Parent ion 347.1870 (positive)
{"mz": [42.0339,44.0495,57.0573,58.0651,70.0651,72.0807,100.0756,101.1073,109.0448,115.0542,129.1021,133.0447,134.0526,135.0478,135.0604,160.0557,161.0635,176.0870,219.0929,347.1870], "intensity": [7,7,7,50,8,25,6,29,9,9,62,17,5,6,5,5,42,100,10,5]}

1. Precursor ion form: [M+H]+
2. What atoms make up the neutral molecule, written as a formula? C18H23FN4O2
3. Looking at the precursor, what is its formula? C18H24FN4O2+
4. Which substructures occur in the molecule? lactam, urea, benzene ring, indole, piperazine, aryl fluoride
5. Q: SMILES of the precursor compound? CC1CN(C(=O)NCCc2cn(C)c3cc(F)ccc23)CC(=O)N1C
6. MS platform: Orbitrap ID-X, MSn scans merged into one pseudo-MS2
7. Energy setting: stepped or merged NCE 15/20/40/60
